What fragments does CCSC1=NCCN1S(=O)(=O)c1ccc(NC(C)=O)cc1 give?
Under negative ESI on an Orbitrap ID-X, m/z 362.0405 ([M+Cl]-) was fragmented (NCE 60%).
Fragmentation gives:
(92.0497,11), (94.0289,12), (122.0237,21), (133.0522,100)
(134.0235,26), (136.0398,7), (149.0470,52)
